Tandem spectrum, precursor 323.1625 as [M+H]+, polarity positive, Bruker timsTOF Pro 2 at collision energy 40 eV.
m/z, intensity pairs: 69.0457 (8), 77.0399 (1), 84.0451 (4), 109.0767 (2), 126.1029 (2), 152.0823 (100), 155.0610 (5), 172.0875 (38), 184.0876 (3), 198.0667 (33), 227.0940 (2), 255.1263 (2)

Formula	C17H18N6O
Smiles	O=C(NCCCn1ccnc1)Nc1ccc(-c2ccccc2)nn1
Name	3-[3-(1H-imidazol-1-yl)propyl]-1-(6-phenylpyridazin-3-yl)urea
